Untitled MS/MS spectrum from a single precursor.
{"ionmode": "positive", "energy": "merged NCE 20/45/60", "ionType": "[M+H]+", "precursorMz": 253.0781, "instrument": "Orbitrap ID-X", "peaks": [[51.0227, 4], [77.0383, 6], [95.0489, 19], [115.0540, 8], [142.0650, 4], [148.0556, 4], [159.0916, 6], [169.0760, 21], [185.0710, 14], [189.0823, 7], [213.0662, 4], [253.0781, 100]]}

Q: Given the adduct [M+H]+, what is the neutral mass? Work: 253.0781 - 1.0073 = 252.0708 Da.
11 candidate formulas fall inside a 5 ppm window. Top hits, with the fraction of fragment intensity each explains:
C12H10F2N2O2 -0.8 ppm, 95%
C7H11ClF2N6 +2.6 ppm, 76%
C15H9FN2O +3.7 ppm, 89%
In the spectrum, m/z 159.0916 is attributed to C10H11N2+ from C12H10F2N2O2, which C15H9FN2O cannot reproduce.
We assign C12H10F2N2O2, which fits the MS/MS peaks best (-0.8 ppm; RDBE = 8).
Fragment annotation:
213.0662 C12H9N2O2+, loss of F2H2
189.0823 C11H10FN2+, loss of CHFO2
185.0710 C11H9N2O+, loss of CH2F2O
169.0760 C11H9N2+, loss of CH2F2O2
159.0916 C10H11N2+, loss of C2F2O2
142.0650 C10H8N+, loss of C2H3F2NO2
77.0383 C6H5+, loss of C6H6F2N2O2; phenyl
Substructure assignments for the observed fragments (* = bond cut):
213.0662 *C(*)c1c(C(=O)O)c(C)nn1-c1ccccc1
185.0710 *C(=O)c1c(C)nn(-c2ccccc2)c1*
159.0916 *c1c(C)nn(-c2ccccc2)c1*
77.0383 *c1ccccc1
The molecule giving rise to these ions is Cc1nn(-c2ccccc2)c(C(F)F)c1C(=O)O (C12H10F2N2O2).
